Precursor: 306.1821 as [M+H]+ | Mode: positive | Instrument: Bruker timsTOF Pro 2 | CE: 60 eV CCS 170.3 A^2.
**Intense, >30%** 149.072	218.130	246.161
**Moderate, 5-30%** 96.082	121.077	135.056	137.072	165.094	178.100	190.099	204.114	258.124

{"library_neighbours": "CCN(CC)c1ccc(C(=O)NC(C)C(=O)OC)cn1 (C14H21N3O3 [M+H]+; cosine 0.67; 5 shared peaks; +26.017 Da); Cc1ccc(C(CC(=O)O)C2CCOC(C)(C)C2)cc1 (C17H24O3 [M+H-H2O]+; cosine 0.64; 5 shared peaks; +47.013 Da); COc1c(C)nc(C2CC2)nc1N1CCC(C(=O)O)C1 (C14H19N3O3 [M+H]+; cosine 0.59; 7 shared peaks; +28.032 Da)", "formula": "C16H23N3O3", "precursor_ion": "C16H24N3O3+", "groups": "carboxylic acid, methoxy, piperidine, pyrimidine", "smiles": "COc1c(C)nc(C2CC2)nc1N1CCCC(C)(C(=O)O)C1"}
